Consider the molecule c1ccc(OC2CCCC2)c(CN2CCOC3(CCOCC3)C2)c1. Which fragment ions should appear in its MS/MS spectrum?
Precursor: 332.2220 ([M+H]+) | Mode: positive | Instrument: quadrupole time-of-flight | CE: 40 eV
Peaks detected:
+++ [>30%]	107.050 [C7H7O+]
++ [5-30%]	77.039 [C6H5+]
+ [<5%]	79.055 [C6H7+]
Collision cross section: 178.6
